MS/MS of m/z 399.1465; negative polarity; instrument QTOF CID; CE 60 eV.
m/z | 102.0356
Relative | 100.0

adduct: [M-H]-
candidate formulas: C23H20N4O3 (+0.6 ppm), C17H27F3O5S (+1.6 ppm), C19H24F3N2O2P (+2.6 ppm); 136 CHNOPSFCl formulas within 10 ppm
formula: C23H20N4O3
smiles: Cc1ccc(Oc2ccc(NC(=O)c3nn(C)c(=O)c4ccccc34)cn2)cc1C
